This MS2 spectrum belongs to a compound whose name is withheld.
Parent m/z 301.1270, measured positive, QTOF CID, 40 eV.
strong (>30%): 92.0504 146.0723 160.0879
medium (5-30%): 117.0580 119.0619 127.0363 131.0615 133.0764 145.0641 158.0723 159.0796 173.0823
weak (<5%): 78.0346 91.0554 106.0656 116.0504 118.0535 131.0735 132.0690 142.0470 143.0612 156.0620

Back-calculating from [M+H]+, 301.1270 - 1.0073 yields a neutral mass of 300.1197 Da.
How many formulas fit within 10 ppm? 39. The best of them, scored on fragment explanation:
C13H15F3N4O -0.2 ppm, 100%
C11H12N10O +0.6 ppm, 100%
C16H14F2N4 +3.6 ppm, 100%
C13H18F2N4S -7.7 ppm, 100%
On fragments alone C16H14F2N4 and C11H12N10O are a draw. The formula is C16H14F2N4 (+3.6 ppm, RDBE 11).
Main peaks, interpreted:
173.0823 C9H9N4+, loss of C7H6F2
160.0879 C9H10N3+, loss of C7H5F2N
159.0796 C9H9N3+, loss of C7H6F2N
158.0723 C9H8N3+, loss of C7H7F2N
146.0723 C8H8N3+, loss of C8H7F2N
145.0641 C8H7N3+, loss of C8H8F2N
127.0363 C7H5F2+, loss of C9H10N4
119.0619 C7H7N2+, loss of C9H8F2N2
92.0504 C6H6N+, loss of C10H9F2N3
Substructure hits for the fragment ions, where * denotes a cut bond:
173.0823 *NCc1ccc(-n2cccn2)nc1
160.0879 *Cc1ccc(-n2cccn2)nc1
159.0796 *Cc1ccc(-n2cccn2)nc1
158.0723 *Cc1ccc(-n2cccn2)nc1
The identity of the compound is Fc1cccc(F)c1CNCc1ccc(-n2cccn2)nc1, formula C16H14F2N4.
